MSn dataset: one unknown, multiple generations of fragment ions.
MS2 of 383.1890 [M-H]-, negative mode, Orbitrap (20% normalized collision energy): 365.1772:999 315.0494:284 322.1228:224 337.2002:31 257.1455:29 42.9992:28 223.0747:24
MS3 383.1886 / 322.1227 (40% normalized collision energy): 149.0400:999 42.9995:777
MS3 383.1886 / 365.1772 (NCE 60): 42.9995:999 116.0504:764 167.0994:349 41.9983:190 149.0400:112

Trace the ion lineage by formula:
C19H24BN4O4-, minus C3H9O gives C16H15BN4O3-
C19H24BN4O4-, minus H2O gives C19H22BN4O3-
- Which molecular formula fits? C19H25BN4O4
- Structural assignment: CC(C)CC(NC(=O)C(Cc1ccccc1)NC(=O)c1cnccn1)B(O)O
- What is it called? Bortezomib
